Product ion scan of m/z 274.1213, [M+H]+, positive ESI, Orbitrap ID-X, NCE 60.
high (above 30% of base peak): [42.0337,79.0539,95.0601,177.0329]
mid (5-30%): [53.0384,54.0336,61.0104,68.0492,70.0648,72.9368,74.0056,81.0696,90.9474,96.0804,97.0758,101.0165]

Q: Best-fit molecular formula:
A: C11H19N3O3S
Q: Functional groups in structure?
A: alcohol, sulfonamide, pyrrolidine, imidazole
Q: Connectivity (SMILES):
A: Cc1nc(S(=O)(=O)N2CCCC2CCO)cn1C
